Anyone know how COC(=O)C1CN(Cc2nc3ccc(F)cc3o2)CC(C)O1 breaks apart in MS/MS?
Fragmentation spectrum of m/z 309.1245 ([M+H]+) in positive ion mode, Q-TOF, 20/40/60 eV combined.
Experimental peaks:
84.0819	4 "C5H10N+"
86.0611	3 "C4H8NO+"
112.0764	11 "C6H10NO+"
144.1027	5 "C7H14NO2+"
150.0356	5 "C8H5FNO+"
172.0976	100 "C8H14NO3+"
249.1045	3 "C13H14FN2O2+"
309.1252	21 "C15H18FN2O4+"
